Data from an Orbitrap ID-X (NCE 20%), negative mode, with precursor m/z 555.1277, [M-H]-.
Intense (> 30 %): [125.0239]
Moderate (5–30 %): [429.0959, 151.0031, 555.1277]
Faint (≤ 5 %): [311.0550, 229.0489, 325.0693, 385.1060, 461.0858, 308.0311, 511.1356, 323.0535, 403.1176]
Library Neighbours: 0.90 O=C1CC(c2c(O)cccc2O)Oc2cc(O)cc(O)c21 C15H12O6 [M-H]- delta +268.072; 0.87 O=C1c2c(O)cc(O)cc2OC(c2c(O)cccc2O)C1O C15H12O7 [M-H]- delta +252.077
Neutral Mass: 556.1369
Formula: C31H24O10
Precursor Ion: C31H23O10-
Fragments: 429.0959 C25H17O7-; 311.0550 C17H11O6-; 151.0031 C7H3O4-; 125.0239 C6H5O3-
Rdbe: 20
Class: Flavonoids / Biflavonoids and polyflavonoids
Np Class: Shikimates and Phenylpropanoids; Flavonoids
Smiles: COc1ccc(C2Oc3cc(O)cc(O)c3C(=O)C2C2C(=O)c3c(O)cc(O)cc3OC2c2ccc(O)cc2)cc1
Name: Sikokianin C
